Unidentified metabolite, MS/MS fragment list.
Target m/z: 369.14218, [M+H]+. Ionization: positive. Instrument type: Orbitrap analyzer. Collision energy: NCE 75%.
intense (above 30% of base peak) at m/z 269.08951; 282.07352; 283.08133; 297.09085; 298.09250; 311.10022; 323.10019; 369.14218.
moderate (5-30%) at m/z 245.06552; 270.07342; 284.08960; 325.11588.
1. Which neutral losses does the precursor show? C4H9NO (morpholine) to 282.07352
2. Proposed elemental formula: C21H18F2N2O2
3. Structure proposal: Oc1c(F)cc(-c2cnccc2-c2ccc(N3CCOCC3)cc2)cc1F
